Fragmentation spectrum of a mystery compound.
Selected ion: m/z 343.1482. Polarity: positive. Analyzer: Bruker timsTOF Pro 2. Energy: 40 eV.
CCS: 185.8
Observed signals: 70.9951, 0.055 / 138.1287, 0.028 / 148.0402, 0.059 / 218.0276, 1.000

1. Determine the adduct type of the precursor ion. [M+H]+
2. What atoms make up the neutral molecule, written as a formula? C19H22N2O2S
3. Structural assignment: O=C(O)c1ccc(-c2nc(CN3CCCC4(CC3)CC4)cs2)cc1
4. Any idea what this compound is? 4-[4-({6-azaspiro[2.6]nonan-6-yl}methyl)-1,3-thiazol-2-yl]benzoic acid
